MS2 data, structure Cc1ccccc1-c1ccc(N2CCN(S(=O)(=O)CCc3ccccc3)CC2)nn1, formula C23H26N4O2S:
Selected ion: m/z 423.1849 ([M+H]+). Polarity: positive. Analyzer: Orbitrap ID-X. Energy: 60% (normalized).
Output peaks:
# tall [30-100%]
105.069,186.102,198.102,212.118,224.118
# medium [5-30%]
79.054,83.060,84.068,103.054,130.065,144.080,169.076,171.091,184.087,210.102,213.126,225.126,226.134,253.145,255.161
